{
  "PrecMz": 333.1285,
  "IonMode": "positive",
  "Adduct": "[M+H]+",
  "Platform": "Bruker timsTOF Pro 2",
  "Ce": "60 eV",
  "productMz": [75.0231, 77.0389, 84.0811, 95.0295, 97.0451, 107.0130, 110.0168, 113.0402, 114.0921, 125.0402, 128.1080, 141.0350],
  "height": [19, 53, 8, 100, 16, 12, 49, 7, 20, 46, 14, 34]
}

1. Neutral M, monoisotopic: 332.1206
2. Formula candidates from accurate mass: C14H21FN2O4S (+1.9 ppm), C17H20N2O3S (+5.3 ppm), C14H21F5OS (-6.3 ppm), C13H24F3O2PS (+7.7 ppm), C11H25FN2O4S2 (-8.3 ppm); 73 CHNOPSFCl formulas within 10 ppm
3. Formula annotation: C14H21FN2O4S
4. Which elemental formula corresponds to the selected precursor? C14H22FN2O4S+
5. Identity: 3-fluoro-4-methoxy-N-[2-(morpholin-4-yl)propyl]benzene-1-sulfonamide
6. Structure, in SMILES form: Fc1cc(S(=O)(=O)NCC(C)N2CCOCC2)ccc1OC
